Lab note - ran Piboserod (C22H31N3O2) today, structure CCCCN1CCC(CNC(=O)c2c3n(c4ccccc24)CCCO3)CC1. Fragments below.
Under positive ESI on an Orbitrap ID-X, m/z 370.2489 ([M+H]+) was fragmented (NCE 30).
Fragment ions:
(197.1649;17) [C11H21N2O+] (200.0707;100) [C12H10NO2+] (370.2504;2) [C22H32N3O2+]
